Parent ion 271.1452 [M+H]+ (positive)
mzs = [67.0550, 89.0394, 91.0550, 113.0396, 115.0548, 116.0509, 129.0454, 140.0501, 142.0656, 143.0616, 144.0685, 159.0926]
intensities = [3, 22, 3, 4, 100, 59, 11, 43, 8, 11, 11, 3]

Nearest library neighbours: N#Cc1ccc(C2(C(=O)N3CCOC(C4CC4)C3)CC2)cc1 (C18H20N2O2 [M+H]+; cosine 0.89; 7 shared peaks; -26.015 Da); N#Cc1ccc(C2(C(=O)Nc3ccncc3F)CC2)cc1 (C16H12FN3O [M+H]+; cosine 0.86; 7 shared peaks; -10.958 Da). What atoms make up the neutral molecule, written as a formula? C16H18N2O2. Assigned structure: N#Cc1cccc(C2(NC(=O)CCC3CCO3)CC2)c1. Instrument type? Bruker timsTOF Pro 2. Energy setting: 60 eV.
